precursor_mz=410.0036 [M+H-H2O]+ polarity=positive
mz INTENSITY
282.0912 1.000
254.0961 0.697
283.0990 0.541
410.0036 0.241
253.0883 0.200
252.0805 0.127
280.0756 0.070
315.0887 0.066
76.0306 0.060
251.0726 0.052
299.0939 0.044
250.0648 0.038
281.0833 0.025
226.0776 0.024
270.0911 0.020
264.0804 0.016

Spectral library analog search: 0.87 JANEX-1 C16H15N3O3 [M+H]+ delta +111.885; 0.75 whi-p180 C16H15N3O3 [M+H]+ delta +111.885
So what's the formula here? C20H14INO2
Fragmentation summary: 283.0990 C20H13NO+, 282.0912 C20H12NO+, 254.0961 C19H12N+, 253.0883 C19H11N+, 252.0805 C19H10N+, 251.0726 C19H9N+, 76.0306 C6H4+
List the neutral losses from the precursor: I (an iodine radical) to 283.0990; HI (hydrogen iodide) to 282.0912
Structural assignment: O=C1c2ccccc2C(O)(c2ccccc2)N1c1ccc(I)cc1
MS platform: Orbitrap ID-X, MSn scans merged into one pseudo-MS2
Which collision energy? NCE 20/40/45/60 merged
